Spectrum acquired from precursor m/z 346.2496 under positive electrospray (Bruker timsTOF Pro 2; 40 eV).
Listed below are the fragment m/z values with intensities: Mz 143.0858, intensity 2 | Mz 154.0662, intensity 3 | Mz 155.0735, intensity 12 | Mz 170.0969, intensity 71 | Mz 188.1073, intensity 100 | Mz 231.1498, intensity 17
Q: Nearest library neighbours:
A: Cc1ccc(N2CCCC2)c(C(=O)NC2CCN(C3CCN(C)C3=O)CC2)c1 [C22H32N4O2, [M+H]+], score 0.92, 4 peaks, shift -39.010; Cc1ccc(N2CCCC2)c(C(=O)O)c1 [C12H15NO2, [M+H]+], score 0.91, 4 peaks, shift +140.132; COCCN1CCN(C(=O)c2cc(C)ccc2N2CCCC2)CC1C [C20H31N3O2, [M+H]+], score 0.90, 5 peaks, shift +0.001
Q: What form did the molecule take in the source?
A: [M+H]+
Q: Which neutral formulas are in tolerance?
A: C20H31N3O2 (+2.0 ppm), C10H29F2N9O2 (+3.2 ppm), C25H31N (-9.6 ppm); 15 CHNOPSFCl formulas within 10 ppm
Q: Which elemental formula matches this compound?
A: C20H31N3O2
Q: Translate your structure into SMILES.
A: Cc1ccc(N2CCCC2)c(C(=O)NCCN2CCOCC2(C)C)c1
